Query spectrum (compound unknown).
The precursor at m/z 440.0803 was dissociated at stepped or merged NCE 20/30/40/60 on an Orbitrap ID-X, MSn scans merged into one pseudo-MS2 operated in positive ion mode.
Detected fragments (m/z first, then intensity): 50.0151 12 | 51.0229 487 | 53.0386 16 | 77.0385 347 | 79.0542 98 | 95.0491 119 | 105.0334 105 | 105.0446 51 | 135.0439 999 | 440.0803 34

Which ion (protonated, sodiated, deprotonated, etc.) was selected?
[M+H]+
Neutral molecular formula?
C22H15ClFN3O4
Structure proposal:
O=c1c2ncccc2n(Cc2c(F)cccc2Cl)c(=O)n1Cc1ccc2c(c1)OCO2
